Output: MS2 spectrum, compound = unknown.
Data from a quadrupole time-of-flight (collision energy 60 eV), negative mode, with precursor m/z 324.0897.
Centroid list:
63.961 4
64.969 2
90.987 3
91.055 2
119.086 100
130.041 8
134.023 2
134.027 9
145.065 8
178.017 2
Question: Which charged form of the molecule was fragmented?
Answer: [M-H]-
Question: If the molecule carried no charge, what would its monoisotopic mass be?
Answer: 325.0984
Question: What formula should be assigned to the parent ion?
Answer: C15H18NO5S-
Question: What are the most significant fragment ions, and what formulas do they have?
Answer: 145.065 C10H9O-, 134.027 C4H8NO2S-, 130.041 C9H6O-, 119.086 C9H11-, 63.961 O2S-
Question: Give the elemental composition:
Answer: C15H19NO5S
Question: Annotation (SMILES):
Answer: O=S1(=O)CCN(C(=O)Cc2ccccc2CC)C(C(=O)O)C1
